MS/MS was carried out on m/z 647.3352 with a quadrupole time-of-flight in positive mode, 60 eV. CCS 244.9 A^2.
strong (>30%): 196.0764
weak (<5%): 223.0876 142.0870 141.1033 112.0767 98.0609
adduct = [2M+H]+
neutral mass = 323.1634
precursor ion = C38H43N6O4+
fragments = 196.0764 C13H10NO+; 112.0767 C6H10NO+
formula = C19H21N3O2
rdbe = 11
groups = amide, secondary amine, aniline nitrogen, benzene ring
name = N-{5-oxa-2-azaspiro[3.4]octan-7-yl}-2-(phenylamino)benzamide
smiles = O=C(NC1COC2(CNC2)C1)c1ccccc1Nc1ccccc1
